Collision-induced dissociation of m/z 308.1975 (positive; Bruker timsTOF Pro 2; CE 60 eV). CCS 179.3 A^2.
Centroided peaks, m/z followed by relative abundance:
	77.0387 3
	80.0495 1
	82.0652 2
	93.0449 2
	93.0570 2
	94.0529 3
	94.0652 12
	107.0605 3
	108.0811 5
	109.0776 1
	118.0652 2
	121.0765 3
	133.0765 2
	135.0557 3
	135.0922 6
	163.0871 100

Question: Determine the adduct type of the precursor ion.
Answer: [M+H]+
Question: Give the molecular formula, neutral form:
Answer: C16H25N3O3
Question: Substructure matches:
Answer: ester; amide; methoxy; imidazole
Question: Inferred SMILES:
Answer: COC(=O)C(NC(=O)c1nc(C)n2c1CCCC2)C(C)(C)C
